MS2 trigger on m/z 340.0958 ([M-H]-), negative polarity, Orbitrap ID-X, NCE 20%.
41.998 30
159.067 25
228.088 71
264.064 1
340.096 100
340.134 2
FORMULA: C17H16ClN5O
DIAGNOSTIC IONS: 41.998 = cyanate
RDBE: 12
SMILES: O=C(NCCNc1cc(-n2cccc2)ncn1)c1ccccc1Cl
